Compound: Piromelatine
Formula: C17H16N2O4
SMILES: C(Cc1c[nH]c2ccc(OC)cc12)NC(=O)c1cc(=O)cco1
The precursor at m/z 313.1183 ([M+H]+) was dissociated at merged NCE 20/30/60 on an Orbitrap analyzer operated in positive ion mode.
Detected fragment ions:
small peaks (up to 5%):
144.0808, 130.0651, 142.0651
mid-size peaks (5 to 30%):
143.0730, 131.0728, 313.1190
big peaks (over 30%):
174.0917, 159.0679
